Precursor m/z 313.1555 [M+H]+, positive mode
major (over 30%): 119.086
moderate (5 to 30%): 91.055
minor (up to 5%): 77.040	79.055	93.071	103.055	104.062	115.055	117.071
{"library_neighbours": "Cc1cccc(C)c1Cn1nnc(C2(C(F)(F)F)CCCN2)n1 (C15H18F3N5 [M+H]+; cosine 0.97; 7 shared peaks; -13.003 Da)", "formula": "C18H20N2O3", "precursor_ion": "C18H21N2O3+", "smiles": "Cc1ccc(C)c(CN(C)C(=O)c2ccc(C(=O)O)c(C)n2)c1", "name": "6-{[(2,5-dimethylphenyl)methyl](methyl)carbamoyl}-2-methylpyridine-3-carboxylic acid", "instrument": "Bruker timsTOF Pro 2", "collision_energy": "stepped 20/40/60 eV", "ccs": "252.0"}
